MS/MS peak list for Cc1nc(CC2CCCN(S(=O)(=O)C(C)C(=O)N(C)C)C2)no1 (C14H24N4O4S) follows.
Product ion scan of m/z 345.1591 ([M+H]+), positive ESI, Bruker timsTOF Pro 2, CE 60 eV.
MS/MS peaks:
> 70.066 / 3
> 72.045 / 38
> 72.081 / 100
> 80.049 / 8
> 82.066 / 4
> 94.066 / 11
> 95.062 / 12
> 95.076 / 4
> 96.079 / 3
> 100.076 / 28
> 100.085 / 4
> 106.065 / 14
> 113.072 / 4
> 121.074 / 3
> 123.092 / 30
> 123.097 / 4
> 124.023 / 3
> 138.103 / 4
> 140.118 / 4
